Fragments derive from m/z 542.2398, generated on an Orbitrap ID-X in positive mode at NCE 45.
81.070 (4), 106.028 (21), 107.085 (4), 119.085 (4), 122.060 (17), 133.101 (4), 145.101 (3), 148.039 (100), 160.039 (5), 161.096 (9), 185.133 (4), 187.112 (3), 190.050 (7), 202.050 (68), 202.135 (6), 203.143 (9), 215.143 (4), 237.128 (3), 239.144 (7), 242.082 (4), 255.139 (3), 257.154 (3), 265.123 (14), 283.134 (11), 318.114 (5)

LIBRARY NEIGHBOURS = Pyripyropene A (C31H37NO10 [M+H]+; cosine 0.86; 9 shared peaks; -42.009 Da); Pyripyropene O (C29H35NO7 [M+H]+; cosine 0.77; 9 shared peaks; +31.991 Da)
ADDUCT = [M+H]+
FORMULA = C29H35NO9
FRAGMENTS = 203.143 C14H19O+; 202.050 C11H8NO3+; 161.096 C11H13O+
CLASS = Lipids and lipid-like molecules > Steroids and steroid derivatives > Steroid lactones
SMILES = CC(=O)OCC1(C)C(OC(C)=O)CCC2(C)C1CC(O)C1(C)Oc3cc(-c4cccnc4)oc(=O)c3C(O)C21
NAME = 7-deacetylpyripyropene A
REPORTED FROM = Neosartorya pseudofischeri, Aspergillus fumigatus, Aspergillus fischeri
